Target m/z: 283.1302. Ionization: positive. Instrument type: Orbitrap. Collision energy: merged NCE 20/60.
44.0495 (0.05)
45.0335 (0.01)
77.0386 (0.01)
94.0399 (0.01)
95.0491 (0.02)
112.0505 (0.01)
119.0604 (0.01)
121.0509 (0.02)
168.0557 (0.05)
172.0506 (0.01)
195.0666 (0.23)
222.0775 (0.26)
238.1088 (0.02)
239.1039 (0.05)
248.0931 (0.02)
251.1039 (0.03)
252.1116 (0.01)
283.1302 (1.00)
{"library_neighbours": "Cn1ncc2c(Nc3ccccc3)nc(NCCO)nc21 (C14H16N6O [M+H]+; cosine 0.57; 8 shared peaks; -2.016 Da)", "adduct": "[M+H]+", "formula": "C14H14N6O", "smiles": "OCCNc1nc(Nc2ccccc2)nc2nccnc12", "name": "2-{[2-(phenylamino)pteridin-4-yl]amino}ethan-1-ol"}
